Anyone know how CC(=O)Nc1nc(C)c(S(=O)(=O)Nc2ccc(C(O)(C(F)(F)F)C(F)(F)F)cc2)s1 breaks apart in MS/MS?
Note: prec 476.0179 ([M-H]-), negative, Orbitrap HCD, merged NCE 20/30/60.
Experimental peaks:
Major (30-100%): 188.0326 [C8H5F3NO-], 258.0349, 476.0161 [C15H12F6N3O4S2-]
Moderate (5-30%): 92.0502 [C6H6N-], 111.0017 [C4H3N2S-], 187.0245, 406.0132 [C12H10F6N3O2S2-], 434.0059 [C13H10F6N3O3S2-]
Minor (0-5%): 68.9954 [CF3-], 113.0175 [C4H5N2S-], 138.0356, 155.0282 [C6H7N2OS-], 256.0192, 364.0058
